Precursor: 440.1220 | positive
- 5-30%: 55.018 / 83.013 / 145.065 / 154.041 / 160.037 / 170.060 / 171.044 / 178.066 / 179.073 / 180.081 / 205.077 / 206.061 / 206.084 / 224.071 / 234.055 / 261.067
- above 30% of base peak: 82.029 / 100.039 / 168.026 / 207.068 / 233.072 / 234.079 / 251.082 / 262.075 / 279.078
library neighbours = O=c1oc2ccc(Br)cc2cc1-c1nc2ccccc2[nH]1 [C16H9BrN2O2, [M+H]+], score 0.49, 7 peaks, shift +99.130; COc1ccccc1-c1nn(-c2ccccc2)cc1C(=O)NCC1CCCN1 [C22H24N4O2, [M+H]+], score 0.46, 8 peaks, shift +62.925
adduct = [M+H]+
candidate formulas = C14H18F4N7O3P (+0.5 ppm), C23H16F3N3O3 (+0.8 ppm), C19H20F6NO2P (+2.6 ppm), C16H27FN3O4PS2 (-4.0 ppm), C20H17N5O7 (+4.4 ppm); 124 CHNOPSFCl formulas within 5 ppm
formula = C23H16F3N3O3
rdbe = 16
smiles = O=C(Nc1cccc(C(F)(F)F)c1)c1cccc2cc(Oc3cc(CO)ncn3)ccc12
instrument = Orbitrap ID-X
collision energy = NCE 60
